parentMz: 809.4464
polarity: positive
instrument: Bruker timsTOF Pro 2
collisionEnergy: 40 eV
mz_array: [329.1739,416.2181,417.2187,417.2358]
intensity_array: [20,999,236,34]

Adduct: [2M+Na]+
Neutral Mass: 393.2277
Formula: C21H27N7O
Rdbe: 12
Groups: amide, secondary amine, benzene ring, pyrrolidine, pyrazole, pyrimidine
Smiles: O=C(NC)c1nc(C)c(C)c(N2CCC(NCc3nn(C)c4ccccc34)C2)n1
